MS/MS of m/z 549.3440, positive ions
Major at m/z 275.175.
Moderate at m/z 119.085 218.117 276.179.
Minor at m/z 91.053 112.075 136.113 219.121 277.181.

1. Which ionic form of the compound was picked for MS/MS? [2M+H]+
2. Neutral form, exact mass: 274.1681
3. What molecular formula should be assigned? C16H22N2O2
4. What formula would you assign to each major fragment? 275.175 C16H23N2O2+; 218.117 C13H16NO2+; 119.085 C9H11+
5. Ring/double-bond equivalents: 7
6. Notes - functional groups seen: amide; lactam; benzene ring
7. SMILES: C1(C(=O)NCCc2cccc(C)c2)CC(=O)N(CC)C1
8. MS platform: Bruker timsTOF Pro 2
9. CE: 20/40/60 eV combined
10. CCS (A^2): 237.5
